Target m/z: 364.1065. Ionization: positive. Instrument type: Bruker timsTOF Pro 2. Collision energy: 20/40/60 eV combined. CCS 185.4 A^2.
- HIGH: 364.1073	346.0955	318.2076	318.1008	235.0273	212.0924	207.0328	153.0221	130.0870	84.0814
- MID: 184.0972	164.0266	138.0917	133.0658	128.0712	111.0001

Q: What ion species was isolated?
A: [M+H]+
Q: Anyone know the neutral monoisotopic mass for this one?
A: 363.0986
Q: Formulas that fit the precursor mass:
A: C17H18ClN3O4 (+1.8 ppm), C13H25ClF2NO2PS (-2.2 ppm), C14H22ClN3O4S (-7.5 ppm), C9H23FN5O3PS2 (+7.8 ppm), C11H23Cl2N3O6 (+7.8 ppm); 108 CHNOPSFCl formulas within 10 ppm
Q: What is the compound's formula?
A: C17H18ClN3O4
Q: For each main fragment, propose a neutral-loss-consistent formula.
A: 235.0273 C11H8ClN2O2+, 207.0328 C10H8ClN2O+, 84.0814 C5H10N+
Q: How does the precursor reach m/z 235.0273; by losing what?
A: C6H11NO2
Q: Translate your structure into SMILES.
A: O=C(O)C1CCCCN1C(=O)CCc1nc(-c2ccc(Cl)cc2)no1
